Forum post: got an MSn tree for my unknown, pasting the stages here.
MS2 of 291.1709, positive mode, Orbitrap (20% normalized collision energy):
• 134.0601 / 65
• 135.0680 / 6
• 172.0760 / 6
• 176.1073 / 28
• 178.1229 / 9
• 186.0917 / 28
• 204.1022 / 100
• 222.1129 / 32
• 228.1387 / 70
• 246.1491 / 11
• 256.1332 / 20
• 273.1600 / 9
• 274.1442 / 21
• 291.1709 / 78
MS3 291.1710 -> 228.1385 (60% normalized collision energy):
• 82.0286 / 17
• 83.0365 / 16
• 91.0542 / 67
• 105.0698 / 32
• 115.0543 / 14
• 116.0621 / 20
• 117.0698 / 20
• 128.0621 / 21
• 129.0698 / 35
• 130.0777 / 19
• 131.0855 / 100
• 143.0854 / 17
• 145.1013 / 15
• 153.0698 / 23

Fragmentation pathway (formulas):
C16H23N2O3+ -(CH5NO2)-> C15H18NO+
- Determine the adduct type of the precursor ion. [M+H]+
- Suggest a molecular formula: C16H22N2O3
- Is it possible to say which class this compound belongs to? Lipids and lipid-like molecules > Fatty Acyls > Fatty amides
- Proposed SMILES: c1ncoc1CC=CC=CC=C(C)C(O)C(C)(C)C(N)=O
- Compound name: Phthoxazolin
- Genus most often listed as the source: Streptomyces
